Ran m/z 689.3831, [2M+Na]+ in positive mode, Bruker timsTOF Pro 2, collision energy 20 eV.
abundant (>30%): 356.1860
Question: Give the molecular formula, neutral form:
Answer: C17H24FN5O
Question: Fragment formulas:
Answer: 356.1860 C17H24FN5NaO+
